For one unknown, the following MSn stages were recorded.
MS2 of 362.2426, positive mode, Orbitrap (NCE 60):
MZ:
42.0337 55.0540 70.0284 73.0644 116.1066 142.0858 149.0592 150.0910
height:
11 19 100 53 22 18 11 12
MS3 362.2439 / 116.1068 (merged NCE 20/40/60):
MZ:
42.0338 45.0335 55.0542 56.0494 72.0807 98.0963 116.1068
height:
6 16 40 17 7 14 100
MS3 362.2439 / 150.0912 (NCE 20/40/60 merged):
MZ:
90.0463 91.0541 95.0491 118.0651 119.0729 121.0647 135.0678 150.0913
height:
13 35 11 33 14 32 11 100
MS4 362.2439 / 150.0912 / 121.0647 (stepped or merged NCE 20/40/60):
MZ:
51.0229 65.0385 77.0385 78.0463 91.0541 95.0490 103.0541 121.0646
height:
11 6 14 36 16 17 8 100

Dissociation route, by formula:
C20H32N3O3+, minus C14H18N2O2 gives C6H14NO+
C20H32N3O3+, minus C11H20N2O2 gives C9H12NO+, minus CH3N gives C8H9O+
{"adduct": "[M+H]+", "formula": "C20H31N3O3", "smiles": "COc1ccc(C(CNC(=O)N2CCOC(C)(C)C2)N2CCCC2)cc1"}
